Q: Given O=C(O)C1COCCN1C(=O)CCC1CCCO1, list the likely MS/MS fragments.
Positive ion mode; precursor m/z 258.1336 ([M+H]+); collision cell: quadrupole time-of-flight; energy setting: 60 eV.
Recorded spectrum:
65.038 <4> <C5H5+>
77.039 <32> <C6H5+>
79.055 <100> <C6H7+>
81.033 <11> <C5H5O+>
81.070 <60> <C6H9+>
83.050 <4> <C5H7O+>
85.029 <34> <C4H5O2+>
86.060 <94> <C4H8NO+>
